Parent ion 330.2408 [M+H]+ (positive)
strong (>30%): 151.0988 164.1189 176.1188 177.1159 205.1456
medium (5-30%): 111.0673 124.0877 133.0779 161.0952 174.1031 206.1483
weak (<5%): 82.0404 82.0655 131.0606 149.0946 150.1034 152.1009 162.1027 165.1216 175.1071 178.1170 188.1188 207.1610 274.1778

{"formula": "C17H27N7", "fragments": "205.1456 C11H17N4+, 177.1159 C9H13N4+, 176.1188 C10H14N3+, 174.1031 C10H12N3+, 164.1189 C9H14N3+, 151.0988 C7H11N4+, 124.0877 C6H10N3+, 111.0673 C4H7N4+", "rdbe": "8", "smiles": "CN(C)c1ccc(C2CCCN2Cc2ncnn2C(C)(C)C)nn1", "instrument": "Bruker timsTOF Pro 2", "collision_energy": "40 eV", "ccs": "182.5"}
